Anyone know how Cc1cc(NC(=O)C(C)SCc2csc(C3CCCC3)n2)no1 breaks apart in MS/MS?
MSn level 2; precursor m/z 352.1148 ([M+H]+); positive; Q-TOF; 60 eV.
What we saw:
70.995; 100.0 (C3H3S+) / 166.069; 71.7 (C9H12NS+) / 96.081; 42.2 / 98.006; 19.2 (C4H4NS+) / 69.070; 14.6 (C5H9+) / 132.082; 8.8 / 125.030; 7.3 (C6H7NS+)
CCS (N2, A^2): 180.2
